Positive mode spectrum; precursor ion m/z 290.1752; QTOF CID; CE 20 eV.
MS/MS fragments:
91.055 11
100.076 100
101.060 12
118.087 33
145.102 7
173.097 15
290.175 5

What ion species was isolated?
[M+H]+
Chemical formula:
C17H23NO3
Formula, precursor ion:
C17H24NO3+
Give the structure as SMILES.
O=C(CC1CC(c2ccccc2)C1)NC(C)CCC(=O)O
What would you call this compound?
4-[2-(3-phenylcyclobutyl)acetamido]pentanoic acid
